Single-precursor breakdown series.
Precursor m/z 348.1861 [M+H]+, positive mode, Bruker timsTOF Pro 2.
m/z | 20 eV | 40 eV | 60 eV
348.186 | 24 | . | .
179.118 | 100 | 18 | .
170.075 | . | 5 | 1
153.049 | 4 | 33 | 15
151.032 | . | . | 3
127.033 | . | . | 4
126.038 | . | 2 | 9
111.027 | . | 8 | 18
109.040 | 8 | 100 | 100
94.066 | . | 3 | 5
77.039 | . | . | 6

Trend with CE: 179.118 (C10H15N2O+) dominant early, 109.040 (C5H5N2O+) dominant late.
Main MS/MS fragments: 179.118 C10H15N2O+, 153.049 C7H9N2S+, 109.040 C5H5N2O+
Which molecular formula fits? C17H25N5OS
Any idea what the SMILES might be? CCC(CC)n1ncc(C(=O)NC2CCc3nc(N)sc3C2)c1C
